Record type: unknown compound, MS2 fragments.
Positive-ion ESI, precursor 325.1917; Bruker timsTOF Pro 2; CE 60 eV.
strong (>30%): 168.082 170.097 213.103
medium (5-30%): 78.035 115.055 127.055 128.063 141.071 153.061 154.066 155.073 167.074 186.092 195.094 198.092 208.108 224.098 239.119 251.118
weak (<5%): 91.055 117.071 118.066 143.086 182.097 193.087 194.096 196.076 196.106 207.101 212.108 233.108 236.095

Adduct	[M+H]+
Formula	C20H24N2O2
Smiles	Cc1ccc(-c2cncc(C(=O)NC3CCOC(C)(C)C3)c2)cc1
Name	N-(2,2-dimethyloxan-4-yl)-5-(4-methylphenyl)pyridine-3-carboxamide
